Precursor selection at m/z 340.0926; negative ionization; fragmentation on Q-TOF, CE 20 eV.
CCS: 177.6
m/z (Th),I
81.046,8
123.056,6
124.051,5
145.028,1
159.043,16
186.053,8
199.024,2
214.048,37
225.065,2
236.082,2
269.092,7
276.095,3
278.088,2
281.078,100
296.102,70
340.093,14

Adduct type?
[M-H]-
Anyone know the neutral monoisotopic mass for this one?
341.0987
What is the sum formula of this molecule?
C15H14F3N3O3
Which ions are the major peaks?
296.102 C14H13F3N3O-, 214.048 C10H7F3NO-, 186.053 C9H7F3N-, 159.043 C8H6F3-, 81.046 C4H5N2-
Best-matching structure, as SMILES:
CN(Cc1cccc(C(F)(F)F)c1)C(=O)c1c(C(=O)O)cnn1C
Common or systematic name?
1-methyl-5-[methyl({[3-(trifluoromethyl)phenyl]methyl})carbamoyl]-1H-pyrazole-4-carboxylic acid
